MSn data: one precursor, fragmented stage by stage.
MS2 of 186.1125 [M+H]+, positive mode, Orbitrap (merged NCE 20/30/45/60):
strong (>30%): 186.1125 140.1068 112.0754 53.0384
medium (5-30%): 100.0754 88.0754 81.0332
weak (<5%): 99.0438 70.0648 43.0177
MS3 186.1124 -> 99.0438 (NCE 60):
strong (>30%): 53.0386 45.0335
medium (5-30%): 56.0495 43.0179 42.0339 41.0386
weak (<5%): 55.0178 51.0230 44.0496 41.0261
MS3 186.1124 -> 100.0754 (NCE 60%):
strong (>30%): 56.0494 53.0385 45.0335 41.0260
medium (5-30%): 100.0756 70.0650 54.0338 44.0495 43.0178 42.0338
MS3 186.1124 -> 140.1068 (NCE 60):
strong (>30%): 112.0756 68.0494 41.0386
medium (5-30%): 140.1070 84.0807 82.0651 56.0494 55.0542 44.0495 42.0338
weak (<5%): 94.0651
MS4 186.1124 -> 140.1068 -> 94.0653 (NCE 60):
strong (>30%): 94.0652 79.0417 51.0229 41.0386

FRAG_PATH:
C9H16NO3+ -(C4H9NO)-> C5H7O2+
C9H16NO3+ -(C4H6O2)-> C5H10NO+
C9H16NO3+ -(CH2O2)-> C8H14NO+ -(C2H6O)-> C6H8N+
MolecularFormula: C9H15NO3
What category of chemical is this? Organic acids and derivatives / Carboxylic acids and derivatives
Suggested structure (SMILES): O=C(O)C1(N2CCOCC2)CCC1
